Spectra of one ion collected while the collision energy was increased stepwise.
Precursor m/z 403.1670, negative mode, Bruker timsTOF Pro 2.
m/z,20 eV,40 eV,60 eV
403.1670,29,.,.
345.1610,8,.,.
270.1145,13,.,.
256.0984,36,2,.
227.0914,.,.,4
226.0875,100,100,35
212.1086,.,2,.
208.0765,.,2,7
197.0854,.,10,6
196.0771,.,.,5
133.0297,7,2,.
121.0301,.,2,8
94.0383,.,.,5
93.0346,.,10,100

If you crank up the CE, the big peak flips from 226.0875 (C14H12NO2-) to 93.0346 (C6H5O-).
What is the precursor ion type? [M-H]-
Elemental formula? C24H24N2O4
Suggested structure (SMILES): COc1ccc(C)cc1NC(=O)COc1ccccc1C(=O)NCc1ccccc1
